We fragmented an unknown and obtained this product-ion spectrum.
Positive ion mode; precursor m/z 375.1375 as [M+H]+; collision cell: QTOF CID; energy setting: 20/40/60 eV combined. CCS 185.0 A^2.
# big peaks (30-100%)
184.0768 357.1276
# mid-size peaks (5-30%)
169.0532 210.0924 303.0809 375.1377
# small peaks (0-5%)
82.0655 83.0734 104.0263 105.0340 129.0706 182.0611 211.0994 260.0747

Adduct [M+H]+ -> M = 375.1375 - 1.0073 = 374.1302 Da
Taking C19H22N2O4S from the 114 candidates at 10 ppm (+0.5 ppm error, RDBE 10).
Going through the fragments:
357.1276 C19H21N2O3S+, loss of water (H2O)
303.0809 C15H15N2O3S+, loss of C4H8O
210.0924 C14H12NO+, loss of C5H11NO3S
Annotated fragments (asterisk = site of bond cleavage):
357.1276 *C1CCCN(S(=O)(=O)c2cccc(C(=O)N(C)c3ccccc3)c2)C1
210.0924 *c1cccc(C(=O)N(C)c2ccccc2)c1
Assigned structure CN(C(=O)c1cccc(S(=O)(=O)N2CCCC(O)C2)c1)c1ccccc1; molecular formula C19H22N2O4S.
